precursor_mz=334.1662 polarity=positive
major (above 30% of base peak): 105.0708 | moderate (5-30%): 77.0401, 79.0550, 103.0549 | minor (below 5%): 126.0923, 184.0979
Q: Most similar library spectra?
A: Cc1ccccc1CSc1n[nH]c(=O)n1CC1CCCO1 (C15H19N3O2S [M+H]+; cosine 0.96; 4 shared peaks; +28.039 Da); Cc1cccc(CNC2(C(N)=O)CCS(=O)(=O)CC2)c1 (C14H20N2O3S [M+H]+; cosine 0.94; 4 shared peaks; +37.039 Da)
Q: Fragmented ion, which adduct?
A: [M+H]+
Q: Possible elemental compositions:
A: C18H23NO5 (+3.9 ppm), C13H21F2N5O3 (-7.0 ppm), C19H24FNOS (+8.0 ppm); 34 CHNOPSFCl formulas within 10 ppm
Q: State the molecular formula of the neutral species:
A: C18H23NO5
Q: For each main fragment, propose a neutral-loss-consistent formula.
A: 105.0708 C8H9+; 103.0549 C8H7+; 79.0550 C6H7+; 77.0401 C6H5+
Q: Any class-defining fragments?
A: 77.0401 = phenyl
Q: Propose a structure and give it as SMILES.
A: O=C(COCCc1ccccc1)N1CC2COCCC2(C(=O)O)C1
Q: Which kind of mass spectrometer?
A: Bruker timsTOF Pro 2
Q: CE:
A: 40 eV
